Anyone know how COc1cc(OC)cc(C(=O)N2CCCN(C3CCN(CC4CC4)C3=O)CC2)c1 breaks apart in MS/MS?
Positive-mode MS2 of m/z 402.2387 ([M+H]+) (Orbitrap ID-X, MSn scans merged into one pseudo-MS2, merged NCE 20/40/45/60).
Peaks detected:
add_peak(51.0229, 13)
add_peak(77.0384, 8)
add_peak(79.0177, 23)
add_peak(84.0806, 7)
add_peak(92.0255, 7)
add_peak(94.0412, 4)
add_peak(95.0490, 10)
add_peak(107.0126, 18)
add_peak(122.0361, 36)
add_peak(137.0596, 15)
add_peak(155.0700, 34)
add_peak(165.0545, 85)
add_peak(222.1124, 25)
add_peak(234.1125, 7)
add_peak(291.1704, 13)
add_peak(402.2383, 100)
